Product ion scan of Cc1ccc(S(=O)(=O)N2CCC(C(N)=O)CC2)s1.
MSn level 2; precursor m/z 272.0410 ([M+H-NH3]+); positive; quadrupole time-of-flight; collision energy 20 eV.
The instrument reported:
LARGE [> 30 %]: [160.973, 272.041]
MEDIUM [5–30 %]: [82.065, 113.006, 162.969, 189.995, 190.001, 244.046]
